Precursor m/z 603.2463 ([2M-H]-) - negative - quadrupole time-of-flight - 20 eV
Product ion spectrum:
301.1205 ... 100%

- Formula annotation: C16H18N2O4
- Major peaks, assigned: 301.1205 C16H17N2O4-
